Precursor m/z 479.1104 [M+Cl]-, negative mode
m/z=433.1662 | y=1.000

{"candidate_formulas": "C14H21ClF4N8O2 (-0.5 ppm), C19H24Cl2F2N6 (+0.5 ppm), C24H25FO5S (+0.7 ppm), C23H23F2N2O3P (-1.0 ppm), C19H26ClF5N2S (-3.5 ppm); 134 CHNOPSFCl formulas within 5 ppm", "formula": "C24H25FO5S", "instrument": "Orbitrap ID-X", "collision_energy": "NCE 20"}
